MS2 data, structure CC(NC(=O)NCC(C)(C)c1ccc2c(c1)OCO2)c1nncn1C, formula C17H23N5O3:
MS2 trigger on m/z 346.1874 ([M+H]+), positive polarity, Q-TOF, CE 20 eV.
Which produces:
INTENSE: [127.098 [C5H11N4+] 153.078 [C6H9N4O+]]
MODERATE: [84.056 [C3H6N3+] 177.092 [C11H13O2+] 194.118 [C11H16NO2+] 346.188 [C17H24N5O3+]]
FAINT: [110.072 [C5H8N3+]]
Collision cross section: 174.3
